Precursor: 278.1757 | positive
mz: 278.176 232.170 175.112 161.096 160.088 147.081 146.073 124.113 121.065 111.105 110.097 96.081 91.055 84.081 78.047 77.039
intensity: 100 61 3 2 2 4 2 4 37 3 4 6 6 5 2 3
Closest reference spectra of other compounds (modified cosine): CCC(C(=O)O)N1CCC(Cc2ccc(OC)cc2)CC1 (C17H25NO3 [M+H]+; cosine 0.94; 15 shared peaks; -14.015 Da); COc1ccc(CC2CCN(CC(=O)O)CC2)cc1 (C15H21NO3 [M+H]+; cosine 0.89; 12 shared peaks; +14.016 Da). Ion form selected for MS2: [M+H]+. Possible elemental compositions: C9H23N7OS (-0.2 ppm), C13H24FNO4 (-1.9 ppm), C16H23NO3 (+2.3 ppm); 9 CHNOPSFCl formulas within 10 ppm. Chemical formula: C16H23NO3. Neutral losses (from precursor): CH2O2 (formic acid (or H2O + CO)) to 232.170. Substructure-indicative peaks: 121.065 = methoxybenzyl; 91.055 = benzyl/tropylium; 84.081 = tetrahydropyridinium (piperidine type); 77.039 = phenyl. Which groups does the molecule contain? carboxylic acid; methoxy; tertiary amine; benzene ring; piperidine. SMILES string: COc1ccc(CC2CCN(C(C)C(=O)O)CC2)cc1. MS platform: Bruker timsTOF Pro 2. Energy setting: stepped 20/40/60 eV. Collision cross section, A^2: 172.5.
